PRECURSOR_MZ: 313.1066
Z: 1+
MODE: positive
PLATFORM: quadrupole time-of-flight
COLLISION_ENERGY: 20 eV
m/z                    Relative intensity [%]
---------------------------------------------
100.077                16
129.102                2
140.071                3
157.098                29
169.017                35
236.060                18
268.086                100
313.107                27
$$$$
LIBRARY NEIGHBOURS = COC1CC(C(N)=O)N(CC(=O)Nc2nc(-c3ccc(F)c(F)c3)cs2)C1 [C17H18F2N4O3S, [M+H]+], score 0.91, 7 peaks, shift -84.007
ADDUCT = [M+H]+
NEUTRAL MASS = 312.0989
CANDIDATE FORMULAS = C13H17ClN4O3 (+1.3 ppm), C12H22Cl2N2O3 (-4.6 ppm), C12H18F2O7 (-8.8 ppm), C10H21ClN4O3S (-9.5 ppm); 56 CHNOPSFCl formulas within 10 ppm
FORMULA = C13H17ClN4O3
FRAGMENTS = 268.086 C12H15ClN3O2+, 169.017 C7H6ClN2O+, 157.098 C7H13N2O2+
SMILES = c1nc(NC(=O)CN2CC(OC)CC2C(N)=O)ccc1Cl
NAME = (2S,4S)-1-{[(5-chloropyridin-2-yl)carbamoyl]methyl}-4-methoxypyrrolidine-2-carboxamide
